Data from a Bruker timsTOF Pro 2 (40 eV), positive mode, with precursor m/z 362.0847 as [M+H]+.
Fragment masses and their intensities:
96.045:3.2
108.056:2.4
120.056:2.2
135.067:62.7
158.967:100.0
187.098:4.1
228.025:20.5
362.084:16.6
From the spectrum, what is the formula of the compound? C16H16ClN5OS. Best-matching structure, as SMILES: Cc1csc(C(=O)N2CCC(Nc3ccc4nccn4n3)C2)c1Cl. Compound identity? 1-(3-chloro-4-methylthiophene-2-carbonyl)-N-{imidazo[1,2-b]pyridazin-6-yl}pyrrolidin-3-amine.
